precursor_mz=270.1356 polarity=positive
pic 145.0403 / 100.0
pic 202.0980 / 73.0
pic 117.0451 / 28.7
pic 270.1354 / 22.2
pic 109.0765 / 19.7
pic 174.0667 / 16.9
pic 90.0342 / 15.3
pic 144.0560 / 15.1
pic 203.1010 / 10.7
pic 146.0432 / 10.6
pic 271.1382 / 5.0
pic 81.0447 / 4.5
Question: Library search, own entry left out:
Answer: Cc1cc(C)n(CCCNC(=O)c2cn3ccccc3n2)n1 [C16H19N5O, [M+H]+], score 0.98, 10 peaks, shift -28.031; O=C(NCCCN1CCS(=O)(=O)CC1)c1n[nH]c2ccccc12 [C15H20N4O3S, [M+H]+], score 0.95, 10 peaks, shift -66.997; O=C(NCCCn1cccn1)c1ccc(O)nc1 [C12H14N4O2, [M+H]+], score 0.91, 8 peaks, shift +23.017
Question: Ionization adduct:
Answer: [M+H]+
Question: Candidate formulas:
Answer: C14H15N5O (+2.5 ppm), C12H20N3O2P (-3.7 ppm), C8H17F2N5O3 (-6.0 ppm); 15 CHNOPSFCl formulas within 10 ppm
Question: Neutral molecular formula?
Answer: C14H15N5O
Question: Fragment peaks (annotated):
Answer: 202.0980 C11H12N3O+, 145.0403 C8H5N2O+, 117.0451 C7H5N2+
Question: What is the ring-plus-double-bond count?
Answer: 10
Question: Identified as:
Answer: N-[3-(1H-pyrazol-1-yl)propyl]imidazo[1,2-a]pyridine-2-carboxamide
Question: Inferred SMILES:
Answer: O=C(NCCCn1cccn1)c1cn2ccccc2n1
Question: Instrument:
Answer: Bruker timsTOF Pro 2
Question: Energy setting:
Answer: stepped 20/40/60 eV
Question: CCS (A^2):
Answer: 161.2
